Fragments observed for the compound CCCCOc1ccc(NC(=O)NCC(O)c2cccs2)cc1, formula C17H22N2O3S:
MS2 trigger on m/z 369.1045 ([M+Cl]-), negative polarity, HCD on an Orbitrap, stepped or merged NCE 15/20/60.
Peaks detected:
#mz,RelativeIntensity (%)
369.1020,100
323.1006,41
131.0606,25
44.9976,22
168.0115,18
333.1271,16
